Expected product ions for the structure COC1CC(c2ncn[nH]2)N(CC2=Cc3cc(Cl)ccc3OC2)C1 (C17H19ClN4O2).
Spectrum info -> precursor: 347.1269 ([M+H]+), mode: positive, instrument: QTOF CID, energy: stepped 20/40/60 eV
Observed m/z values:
(347.128, 2) (179.026, 100) (167.093, 6) (151.031, 3) (144.057, 14) (135.067, 3) (116.063, 22) (115.055, 21)
